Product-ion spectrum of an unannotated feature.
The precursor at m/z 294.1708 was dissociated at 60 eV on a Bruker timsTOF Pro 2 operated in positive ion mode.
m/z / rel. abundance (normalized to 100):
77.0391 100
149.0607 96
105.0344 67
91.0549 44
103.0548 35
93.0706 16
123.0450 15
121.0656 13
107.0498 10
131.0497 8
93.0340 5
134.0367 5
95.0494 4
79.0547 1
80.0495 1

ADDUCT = [M+H]+
PRECURSOR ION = C16H24NO4+
FRAGMENTS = 149.0607 C9H9O2+; 105.0344 C7H5O+; 77.0391 C6H5+
FORMULA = C16H23NO4
GROUPS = methoxy, tertiary amine, benzene ring, pyrrolidine
SMILES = COCC1CC(OC)CN1Cc1cccc2c1OCCO2
